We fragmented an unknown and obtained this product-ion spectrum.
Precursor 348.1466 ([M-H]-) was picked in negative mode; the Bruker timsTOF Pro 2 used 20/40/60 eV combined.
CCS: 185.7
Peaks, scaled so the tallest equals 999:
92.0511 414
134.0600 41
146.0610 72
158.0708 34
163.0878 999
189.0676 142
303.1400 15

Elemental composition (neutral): C19H19N5O2. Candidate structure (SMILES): O=C(CCNC(=O)Nc1ccn(-c2ccccc2)n1)Nc1ccccc1.
